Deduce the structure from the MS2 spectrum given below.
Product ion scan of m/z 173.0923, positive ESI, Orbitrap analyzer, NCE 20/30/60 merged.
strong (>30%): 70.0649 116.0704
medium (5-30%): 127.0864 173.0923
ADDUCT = [M+H]+
FORMULA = C7H12N2O3
GROUPS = carboxylic acid; amide; primary amine; pyrrolidine
SMILES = NCC(=O)N1CCCC1C(=O)O
NAME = Glycyl-L-proline
REPORTED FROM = Homo sapiens
